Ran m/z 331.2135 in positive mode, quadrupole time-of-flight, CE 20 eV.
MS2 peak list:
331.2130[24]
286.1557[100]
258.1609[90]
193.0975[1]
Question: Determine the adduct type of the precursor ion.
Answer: [M+H]+
Question: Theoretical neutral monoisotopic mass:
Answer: 330.2056
Question: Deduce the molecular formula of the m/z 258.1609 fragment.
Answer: C15H20N3O+
Question: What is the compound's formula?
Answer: C18H26N4O2
Question: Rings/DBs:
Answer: 8
Question: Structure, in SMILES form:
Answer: CCNC(=O)C1(NC(=O)c2cc(N3CCCC3)ccn2)CCCC1
